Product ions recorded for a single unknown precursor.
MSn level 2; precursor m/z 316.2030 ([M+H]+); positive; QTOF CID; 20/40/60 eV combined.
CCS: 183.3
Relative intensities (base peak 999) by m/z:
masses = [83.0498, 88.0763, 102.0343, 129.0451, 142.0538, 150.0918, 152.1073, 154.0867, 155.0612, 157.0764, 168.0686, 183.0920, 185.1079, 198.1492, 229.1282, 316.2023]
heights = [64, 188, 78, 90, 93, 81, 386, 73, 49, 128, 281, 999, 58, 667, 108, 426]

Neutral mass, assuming [M+H]+: 316.2030 - 1.0073 = 315.1957 Da.
The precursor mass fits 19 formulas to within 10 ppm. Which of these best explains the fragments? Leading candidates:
C15H26FN3O3 -0.3 ppm, 46%
C9H27FN7O2P +3.0 ppm, 62%
C18H25N3O2 +3.3 ppm, 94%
C8H23F2N9O2 +4.6 ppm, 59%
C11H22FN9O +8.2 ppm, 64%
Fragments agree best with C18H25N3O2, which has 8 rings plus double bonds and a +3.3 ppm error.
Peak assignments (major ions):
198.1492 C11H20NO2+, loss of C7H6N2
183.0920 C12H11N2+, loss of C6H15NO2
168.0686 C11H8N2+, loss of C7H18NO2
152.1073 C9H14NO+, loss of C9H12N2O
88.0763 C4H10NO+, loss of C14H16N2O
Q: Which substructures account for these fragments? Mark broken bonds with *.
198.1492 *CC1(N2CCOCC2)CC(OCC)C1
183.0920 *C1CC(*)(CNc2ccc(C#N)cc2)C1
152.1073 *CC1(N2CCOCC2)CC(*)C1
88.0763 *N1CCOCC1
Solution: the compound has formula C18H25N3O2 and SMILES CCOC1CC(CNc2ccc(C#N)cc2)(N2CCOCC2)C1.
